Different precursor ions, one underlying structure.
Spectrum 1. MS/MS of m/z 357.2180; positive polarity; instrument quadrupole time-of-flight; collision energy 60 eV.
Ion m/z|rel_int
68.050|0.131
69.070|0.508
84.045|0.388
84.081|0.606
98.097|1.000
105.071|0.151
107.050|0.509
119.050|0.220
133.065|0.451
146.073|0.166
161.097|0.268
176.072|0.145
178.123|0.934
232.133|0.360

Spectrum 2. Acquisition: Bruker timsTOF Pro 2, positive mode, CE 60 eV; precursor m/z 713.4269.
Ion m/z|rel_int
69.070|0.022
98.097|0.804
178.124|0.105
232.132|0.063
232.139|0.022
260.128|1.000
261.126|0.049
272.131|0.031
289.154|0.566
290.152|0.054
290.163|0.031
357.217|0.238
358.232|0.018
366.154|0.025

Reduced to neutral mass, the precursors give 356.2107 from 357.2180 as [M+H]+; 356.2098 from 713.4269 as [2M+H]+.
{"formula": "C21H28N2O3", "fragments": "from the [M+H]+ precursor, 178.123 C11H16NO+, 107.050 C7H7O+, 98.097 C6H12N+, 84.081 C5H10N+, 69.070 C5H9+", "smiles": "C1CCC(N2CC(C(=O)N3CCC(c4ccc(O)cc4)CC3)CC2=O)C1"}
